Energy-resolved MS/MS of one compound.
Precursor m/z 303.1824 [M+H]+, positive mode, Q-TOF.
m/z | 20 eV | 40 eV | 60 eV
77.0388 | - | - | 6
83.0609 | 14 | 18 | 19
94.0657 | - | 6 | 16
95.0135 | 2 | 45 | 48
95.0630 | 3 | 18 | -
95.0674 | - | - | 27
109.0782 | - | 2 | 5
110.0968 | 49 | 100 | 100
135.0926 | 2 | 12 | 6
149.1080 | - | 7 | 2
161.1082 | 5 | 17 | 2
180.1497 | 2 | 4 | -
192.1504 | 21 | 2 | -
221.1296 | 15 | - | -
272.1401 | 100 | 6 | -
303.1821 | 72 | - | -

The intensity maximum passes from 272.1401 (C15H18N3O2+) at low energy to 110.0968 (C7H12N+) at high energy.
Question: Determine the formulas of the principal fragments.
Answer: 272.1401 C15H18N3O2+; 221.1296 C12H17N2O2+; 192.1504 C11H18N3+; 161.1082 C10H13N2+; 135.0926 C8H11N2+; 110.0968 C7H12N+; 95.0135 C5H3O2+; 94.0657 C6H8N+
Question: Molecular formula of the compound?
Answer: C16H22N4O2
Question: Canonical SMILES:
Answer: CN1CCCC(CNC(=O)c2ccoc2)C1c1cncn1C
